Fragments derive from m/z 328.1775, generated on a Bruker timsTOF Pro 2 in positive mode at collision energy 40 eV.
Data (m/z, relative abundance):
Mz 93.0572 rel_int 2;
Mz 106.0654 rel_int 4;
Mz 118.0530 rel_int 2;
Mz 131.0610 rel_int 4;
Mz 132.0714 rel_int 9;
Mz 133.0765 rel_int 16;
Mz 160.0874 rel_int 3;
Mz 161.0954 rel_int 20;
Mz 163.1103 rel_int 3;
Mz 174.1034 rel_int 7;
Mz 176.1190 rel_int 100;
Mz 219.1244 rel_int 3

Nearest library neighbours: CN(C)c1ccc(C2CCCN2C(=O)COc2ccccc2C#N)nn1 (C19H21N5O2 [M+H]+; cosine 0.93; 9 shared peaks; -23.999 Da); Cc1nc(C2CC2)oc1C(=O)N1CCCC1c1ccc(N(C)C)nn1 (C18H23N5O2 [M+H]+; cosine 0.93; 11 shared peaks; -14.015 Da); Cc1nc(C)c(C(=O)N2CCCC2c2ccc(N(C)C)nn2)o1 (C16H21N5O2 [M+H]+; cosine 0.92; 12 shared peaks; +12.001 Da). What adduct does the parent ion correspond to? [M+H]+. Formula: C17H21N5O2. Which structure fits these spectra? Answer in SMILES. CN(C)c1ccc(C2CCCN2C(=O)c2ocnc2C2CC2)nn1.
